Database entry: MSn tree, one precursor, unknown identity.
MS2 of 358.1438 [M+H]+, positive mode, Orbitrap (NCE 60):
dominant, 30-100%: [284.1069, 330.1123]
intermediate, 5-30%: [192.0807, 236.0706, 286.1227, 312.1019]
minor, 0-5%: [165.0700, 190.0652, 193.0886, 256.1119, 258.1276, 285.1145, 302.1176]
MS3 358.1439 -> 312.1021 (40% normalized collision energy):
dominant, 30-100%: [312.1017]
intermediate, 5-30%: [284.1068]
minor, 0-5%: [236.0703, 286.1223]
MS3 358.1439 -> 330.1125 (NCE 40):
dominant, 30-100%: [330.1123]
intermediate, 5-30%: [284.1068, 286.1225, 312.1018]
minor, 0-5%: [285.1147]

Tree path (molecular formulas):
C23H20NO3+ -(C2H6O)-> C21H14NO2+
C23H20NO3+ -(C2H4)-> C21H16NO3+
{"formula": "C23H19NO3", "smiles": "CCOC(=O)Cc1cc(-c2ccccc2O)nc2ccc3ccccc3c12"}
